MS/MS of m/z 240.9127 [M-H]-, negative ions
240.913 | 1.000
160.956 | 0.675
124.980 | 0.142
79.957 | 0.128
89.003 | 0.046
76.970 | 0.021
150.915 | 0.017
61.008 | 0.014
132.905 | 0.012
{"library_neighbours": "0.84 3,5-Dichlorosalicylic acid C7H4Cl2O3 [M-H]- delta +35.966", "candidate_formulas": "C5H4ClO5PS (-2.4 ppm), C7H5Cl2FS2 (+2.5 ppm), C6H4Cl2O4S (-3.1 ppm)", "formula": "C6H4Cl2O4S", "neutral_losses": "O3S (sulfur trioxide) to 160.956", "class": "Benzenesulfonic acids and derivatives", "groups": "phenol, sulfonic acid, benzene ring, aryl chloride", "smiles": "O=S(=O)(O)c1cc(Cl)cc(Cl)c1O", "instrument": "Orbitrap ID-X, MSn scans merged into one pseudo-MS2", "collision_energy": "merged NCE 20/40/45/60"}
